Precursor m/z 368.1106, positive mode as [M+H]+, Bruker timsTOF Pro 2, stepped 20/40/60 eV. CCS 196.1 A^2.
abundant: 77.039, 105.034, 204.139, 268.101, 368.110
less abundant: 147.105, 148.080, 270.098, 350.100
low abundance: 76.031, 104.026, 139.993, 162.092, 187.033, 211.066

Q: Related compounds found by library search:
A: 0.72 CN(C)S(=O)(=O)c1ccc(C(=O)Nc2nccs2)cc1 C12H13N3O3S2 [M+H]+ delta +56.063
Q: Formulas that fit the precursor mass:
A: C16H21N3O3S2 (+2.4 ppm), C15H17F4NO5 (-2.6 ppm), C19H17F4NS (+4.2 ppm), C9H21F3N5O3PS (-5.9 ppm), C11H19FN5O6P (-6.5 ppm); 112 CHNOPSFCl formulas within 10 ppm
Q: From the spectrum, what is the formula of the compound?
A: C16H21N3O3S2
Q: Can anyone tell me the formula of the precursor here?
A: C16H22N3O3S2+
Q: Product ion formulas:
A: 350.100 C16H20N3O2S2+; 268.101 C13H18NO3S+; 148.080 C6H14NOS+; 105.034 C7H5O+; 77.039 C6H5+
Q: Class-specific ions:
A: 105.034 = benzoyl, 77.039 = phenyl
Q: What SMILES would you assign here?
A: CCCN(CCC)S(=O)(=O)c1ccc(C(=O)Nc2nccs2)cc1
Q: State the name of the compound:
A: 4-(dipropylsulfamoyl)-N-(1,3-thiazol-2-yl)benzamide
